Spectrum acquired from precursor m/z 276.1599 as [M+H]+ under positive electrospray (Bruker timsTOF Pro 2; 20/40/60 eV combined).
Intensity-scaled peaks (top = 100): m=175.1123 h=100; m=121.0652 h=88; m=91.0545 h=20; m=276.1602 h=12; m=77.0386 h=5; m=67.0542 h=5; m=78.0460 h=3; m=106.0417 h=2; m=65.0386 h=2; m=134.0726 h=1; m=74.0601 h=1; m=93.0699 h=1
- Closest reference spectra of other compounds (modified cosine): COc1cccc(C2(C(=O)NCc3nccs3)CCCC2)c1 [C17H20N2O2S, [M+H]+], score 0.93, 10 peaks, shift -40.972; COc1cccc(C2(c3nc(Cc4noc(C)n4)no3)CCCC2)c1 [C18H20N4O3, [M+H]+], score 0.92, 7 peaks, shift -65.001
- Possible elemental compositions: C16H21NO3 (+1.7 ppm), C11H21F4NO2 (+6.5 ppm), C9H18FN7O2 (+7.4 ppm); 9 CHNOPSFCl formulas within 10 ppm
- Composition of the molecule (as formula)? C16H21NO3
- Which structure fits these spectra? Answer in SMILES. COc1cccc(C2(C(=O)N3CC(O)C3)CCCC2)c1
- Compound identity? 1-[1-(3-methoxyphenyl)cyclopentanecarbonyl]azetidin-3-ol
